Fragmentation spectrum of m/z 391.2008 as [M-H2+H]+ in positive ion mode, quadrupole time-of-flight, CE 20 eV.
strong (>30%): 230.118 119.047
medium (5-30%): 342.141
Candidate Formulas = C24H28N2O3 (-2.1 ppm), C17H33N2O6P (+4.0 ppm), C21H29FN2O4 (-5.0 ppm), C15H24F4N8 (+8.1 ppm), C19H36O4S2 (+9.4 ppm); 66 CHNOPSFCl formulas within 10 ppm
Formula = C24H28N2O3
Smiles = Cc1ccc(C(=O)N2CCCC(C(=O)NCCc3ccc4c(c3)CCO4)C2)cc1
Name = N-[2-(2,3-dihydro-1-benzofuran-5-yl)ethyl]-1-(4-methylbenzoyl)piperidine-3-carboxamide
